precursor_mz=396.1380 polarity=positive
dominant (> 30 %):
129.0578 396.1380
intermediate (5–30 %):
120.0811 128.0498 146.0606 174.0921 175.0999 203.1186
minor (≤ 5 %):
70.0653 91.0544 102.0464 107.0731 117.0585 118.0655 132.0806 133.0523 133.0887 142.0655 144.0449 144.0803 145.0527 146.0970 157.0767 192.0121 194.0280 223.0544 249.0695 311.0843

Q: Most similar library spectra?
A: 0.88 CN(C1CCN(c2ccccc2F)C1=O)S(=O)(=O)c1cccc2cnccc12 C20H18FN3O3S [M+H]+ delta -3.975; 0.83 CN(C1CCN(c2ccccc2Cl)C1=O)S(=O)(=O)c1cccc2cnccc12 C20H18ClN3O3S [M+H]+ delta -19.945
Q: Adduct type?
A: [M+H]+
Q: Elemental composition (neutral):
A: C21H21N3O3S
Q: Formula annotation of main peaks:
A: 175.0999 C11H13NO+, 174.0921 C11H12NO+, 146.0606 C9H8NO+, 129.0578 C9H7N+, 120.0811 C8H10N+
Q: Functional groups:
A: lactam, sulfonamide, benzene ring, pyridine
Q: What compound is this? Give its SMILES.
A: Cc1cccc(N2CCC(N(C)S(=O)(=O)c3cccc4cnccc34)C2=O)c1
Q: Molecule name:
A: N-methyl-N-[1-(3-methylphenyl)-2-oxopyrrolidin-3-yl]isoquinoline-5-sulfonamide
Q: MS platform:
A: Bruker timsTOF Pro 2
Q: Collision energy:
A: stepped 20/40/60 eV
Q: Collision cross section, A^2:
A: 195.8
